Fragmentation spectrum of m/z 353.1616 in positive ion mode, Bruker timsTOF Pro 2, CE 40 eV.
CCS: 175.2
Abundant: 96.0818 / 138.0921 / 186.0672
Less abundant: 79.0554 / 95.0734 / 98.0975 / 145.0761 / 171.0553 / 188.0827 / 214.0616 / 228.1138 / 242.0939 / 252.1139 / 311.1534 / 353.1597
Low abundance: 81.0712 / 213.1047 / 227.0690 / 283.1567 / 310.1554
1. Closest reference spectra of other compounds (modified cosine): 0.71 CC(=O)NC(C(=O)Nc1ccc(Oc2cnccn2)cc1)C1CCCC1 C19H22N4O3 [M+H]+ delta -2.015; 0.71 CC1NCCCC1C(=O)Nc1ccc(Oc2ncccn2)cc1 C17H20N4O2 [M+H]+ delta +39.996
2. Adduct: [M+H]+
3. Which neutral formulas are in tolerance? C19H20N4O3 (+2.2 ppm), C14H29ClN4S2 (+6.0 ppm), C19H23ClF2N2 (+7.2 ppm); 57 CHNOPSFCl formulas within 10 ppm
4. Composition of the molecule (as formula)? C19H20N4O3
5. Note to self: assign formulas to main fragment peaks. 186.0672 C10H8N3O+, 138.0921 C8H12NO+, 96.0818 C6H10N+
6. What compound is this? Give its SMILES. O=C(Nc1ccc(Oc2ncccn2)cc1)C(CC)c1c(C)noc1C
7. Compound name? 2-(3,5-dimethyl-1,2-oxazol-4-yl)-N-[4-(pyrimidin-2-yloxy)phenyl]butanamide
